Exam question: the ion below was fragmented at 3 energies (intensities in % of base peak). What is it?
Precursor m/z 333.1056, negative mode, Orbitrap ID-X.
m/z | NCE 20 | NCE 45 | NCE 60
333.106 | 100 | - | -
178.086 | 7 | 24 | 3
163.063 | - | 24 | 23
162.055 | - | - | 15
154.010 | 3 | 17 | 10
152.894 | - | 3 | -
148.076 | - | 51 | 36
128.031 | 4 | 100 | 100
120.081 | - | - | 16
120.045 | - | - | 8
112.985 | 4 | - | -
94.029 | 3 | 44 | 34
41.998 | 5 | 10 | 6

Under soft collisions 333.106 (C17H15F2N2O3-) leads; under hard collisions 128.031 (C6H4F2N-) leads.
{"adduct": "[M-H]-", "fragments": "178.086 C10H12NO2-, 163.063 C9H9NO2-, 162.055 C9H8NO2-, 148.076 C9H10NO-, 128.031 C6H4F2N-, 120.081 C8H10N-, 94.029 C5H4NO-", "formula": "C17H16F2N2O3", "smiles": "COc1cc(=O)n2c(c1C(=O)Nc1cc(F)cc(F)c1)CCCC2"}
